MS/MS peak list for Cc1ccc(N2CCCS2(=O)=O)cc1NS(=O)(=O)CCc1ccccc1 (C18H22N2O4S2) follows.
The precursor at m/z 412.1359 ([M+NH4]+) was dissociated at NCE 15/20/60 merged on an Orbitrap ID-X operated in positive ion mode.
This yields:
105.069  0.51 C8H9+; 107.073  0.04 C7H9N+; 133.076  0.18 C8H9N2+; 134.083  0.91 C8H10N2+; 135.091  0.06 C8H11N2+; 147.091  0.06 C9H11N2+; 161.107  0.05 C10H13N2+; 226.077  0.60 C10H14N2O2S+; 227.085  0.04 C10H15N2O2S+; 303.116  1.00 C16H19N2O2S+; 331.147  0.34 C18H23N2O2S+; 395.109  0.60 C18H23N2O4S2+; 412.136  0.26
